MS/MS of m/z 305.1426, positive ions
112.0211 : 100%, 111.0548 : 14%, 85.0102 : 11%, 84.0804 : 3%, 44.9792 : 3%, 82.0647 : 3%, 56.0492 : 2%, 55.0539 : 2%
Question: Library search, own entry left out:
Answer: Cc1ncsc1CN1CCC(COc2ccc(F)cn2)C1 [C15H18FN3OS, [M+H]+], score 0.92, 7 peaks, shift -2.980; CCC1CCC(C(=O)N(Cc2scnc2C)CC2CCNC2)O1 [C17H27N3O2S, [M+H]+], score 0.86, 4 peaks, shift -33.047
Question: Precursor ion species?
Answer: [M+H]+
Question: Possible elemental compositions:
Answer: C15H20N4OS (-1.5 ppm), C10H23F2N2O4P (-3.4 ppm), C11H23ClF2N2O3 (-4.0 ppm), C7H19ClF2N8O (+4.9 ppm); 17 CHNOPSFCl formulas within 5 ppm
Question: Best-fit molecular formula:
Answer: C15H20N4OS
Question: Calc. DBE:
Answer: 8
Question: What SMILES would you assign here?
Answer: Cc1cnc(OC2CCN(Cc3scnc3C)CC2)nc1
Question: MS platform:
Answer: Orbitrap ID-X
Question: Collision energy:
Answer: NCE 60
